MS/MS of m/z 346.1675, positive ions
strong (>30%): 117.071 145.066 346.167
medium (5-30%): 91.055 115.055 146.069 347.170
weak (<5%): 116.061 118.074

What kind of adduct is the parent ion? [M+H]+. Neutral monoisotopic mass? 345.1590. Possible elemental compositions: C20H19N5O (+3.7 ppm), C16H24FNO6 (+4.2 ppm), C15H19F4N5 (+7.4 ppm); 46 CHNOPSFCl formulas within 10 ppm. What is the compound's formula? C20H19N5O. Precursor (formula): C20H20N5O+. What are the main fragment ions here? 145.066 C10H9O+, 117.071 C9H9+, 115.055 C9H7+. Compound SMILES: O=C(c1ccc2c(c1)CCC2)N1CCn2c(nnc2-c2cccnc2)C1. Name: 3-[7-(2,3-dihydro-1H-indene-5-carbonyl)-5H,6H,7H,8H-[1,2,4]triazolo[4,3-a]pyrazin-3-yl]pyridine. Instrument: Bruker timsTOF Pro 2. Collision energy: 20/40/60 eV combined. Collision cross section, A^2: 191.4.
